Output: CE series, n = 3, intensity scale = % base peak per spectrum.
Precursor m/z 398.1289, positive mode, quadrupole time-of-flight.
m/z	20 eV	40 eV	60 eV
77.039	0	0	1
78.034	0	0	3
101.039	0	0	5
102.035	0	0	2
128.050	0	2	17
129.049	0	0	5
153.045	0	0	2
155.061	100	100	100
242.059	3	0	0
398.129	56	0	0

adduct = [M+H]+
formula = C19H19N5O3S
smiles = c12c(ncn(Cc3cn4ccccc4c3C#N)c1=O)CN(S(=O)(=O)CC)CC2
